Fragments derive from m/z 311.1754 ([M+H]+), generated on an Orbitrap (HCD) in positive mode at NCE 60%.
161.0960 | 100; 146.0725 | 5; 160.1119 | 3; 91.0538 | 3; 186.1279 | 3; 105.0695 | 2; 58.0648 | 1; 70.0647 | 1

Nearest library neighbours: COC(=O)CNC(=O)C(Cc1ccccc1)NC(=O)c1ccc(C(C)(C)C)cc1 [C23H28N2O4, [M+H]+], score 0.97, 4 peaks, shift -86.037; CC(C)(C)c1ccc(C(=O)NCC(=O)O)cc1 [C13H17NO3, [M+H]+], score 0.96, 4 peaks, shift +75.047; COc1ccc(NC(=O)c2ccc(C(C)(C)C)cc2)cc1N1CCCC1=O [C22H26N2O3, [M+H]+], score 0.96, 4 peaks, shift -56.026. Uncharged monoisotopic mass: 310.1681. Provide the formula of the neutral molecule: C19H22N2O2. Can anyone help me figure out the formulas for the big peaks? 161.0960 C11H13O+; 146.0725 C10H10O+. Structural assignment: CC(C)(C)c1ccc(C(=O)N2CC(Oc3ccncc3)C2)cc1. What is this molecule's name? 4-{[1-(4-tert-butylbenzoyl)azetidin-3-yl]oxy}pyridine.
